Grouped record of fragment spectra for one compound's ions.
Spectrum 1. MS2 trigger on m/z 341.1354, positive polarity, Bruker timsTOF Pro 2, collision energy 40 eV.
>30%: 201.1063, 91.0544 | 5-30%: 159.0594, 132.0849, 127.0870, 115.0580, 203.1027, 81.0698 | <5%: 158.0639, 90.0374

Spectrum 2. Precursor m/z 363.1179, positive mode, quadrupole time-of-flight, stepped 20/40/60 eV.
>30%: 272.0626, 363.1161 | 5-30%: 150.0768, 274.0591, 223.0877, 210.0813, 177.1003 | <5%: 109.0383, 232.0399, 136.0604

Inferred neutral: 340.1281 from 341.1354 as [M+H]+, 340.1287 from 363.1179 as [M+Na]+
- From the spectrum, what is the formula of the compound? C16H24N2O2S2
- Top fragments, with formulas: from the [M+Na]+ precursor, 274.0591 C14H14N2S2+, 272.0626 C9H17N2NaO2S2+, 223.0877 C9H16N2NaOS+, 210.0813 C10H14N2OS+, 150.0768 C6H11N2NaO+
- Assigned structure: CC1CN(C(=O)NCCS(=O)Cc2ccccc2)CC(C)S1
